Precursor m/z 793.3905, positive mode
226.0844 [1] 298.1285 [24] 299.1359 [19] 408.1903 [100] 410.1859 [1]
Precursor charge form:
[2M+Na]+
Which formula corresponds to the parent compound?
C21H27N3O4
MS2 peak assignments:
408.1903 C21H27N3NaO4+, 299.1359 C15H20N2NaO3+
Structure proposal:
CCNC(=O)C1(NC(=O)c2ccc(OCc3c(C)noc3C)cc2)CCCC1
Which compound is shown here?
4-[(3,5-dimethyl-1,2-oxazol-4-yl)methoxy]-N-[1-(ethylcarbamoyl)cyclopentyl]benzamide
MS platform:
Bruker timsTOF Pro 2
Collision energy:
60 eV
Collision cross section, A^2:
277.6
